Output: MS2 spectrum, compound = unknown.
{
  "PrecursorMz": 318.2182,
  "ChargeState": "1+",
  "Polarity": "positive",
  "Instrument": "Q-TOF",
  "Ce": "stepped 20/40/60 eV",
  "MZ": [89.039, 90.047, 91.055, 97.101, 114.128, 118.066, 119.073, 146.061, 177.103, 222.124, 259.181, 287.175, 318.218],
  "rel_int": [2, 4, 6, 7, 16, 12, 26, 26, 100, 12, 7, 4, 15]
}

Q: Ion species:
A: [M+H]+
Q: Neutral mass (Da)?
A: 317.2103
Q: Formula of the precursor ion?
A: C18H28N3O2+
Q: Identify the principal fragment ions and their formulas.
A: 177.103 C10H13N2O+, 146.061 C9H8NO+, 119.073 C8H9N+
Q: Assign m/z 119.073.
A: C8H9N+
Q: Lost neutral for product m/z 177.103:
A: C8H15NO
Q: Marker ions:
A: 91.055 = benzyl/tropylium
Q: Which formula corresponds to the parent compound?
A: C18H27N3O2
Q: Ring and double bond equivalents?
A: 7
Q: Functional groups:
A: amide; aniline nitrogen; benzene ring
Q: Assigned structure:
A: C1CCC(NC(=O)CNc2ccc(CC(=O)NC)cc2)C(C)C1
